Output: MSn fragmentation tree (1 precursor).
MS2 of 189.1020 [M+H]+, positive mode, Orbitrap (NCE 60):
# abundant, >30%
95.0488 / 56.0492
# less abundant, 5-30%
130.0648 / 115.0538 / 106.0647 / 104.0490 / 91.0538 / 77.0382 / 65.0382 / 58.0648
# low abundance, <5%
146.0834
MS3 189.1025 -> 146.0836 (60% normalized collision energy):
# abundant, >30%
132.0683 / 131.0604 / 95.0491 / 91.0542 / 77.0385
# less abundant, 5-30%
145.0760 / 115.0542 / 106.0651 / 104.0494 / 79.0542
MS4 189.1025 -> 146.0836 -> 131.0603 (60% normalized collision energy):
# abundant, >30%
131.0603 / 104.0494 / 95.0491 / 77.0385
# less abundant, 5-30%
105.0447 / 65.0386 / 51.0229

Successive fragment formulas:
C11H13N2O+ -(C2H3O)-> C9H10N2+ -(CH3)-> C8H7N2+
Q: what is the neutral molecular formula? C11H12N2O. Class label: Azoles / Pyrazoles. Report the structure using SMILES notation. Cc1cc(=O)n(-c2ccccc2)n1C. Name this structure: antipyrine.
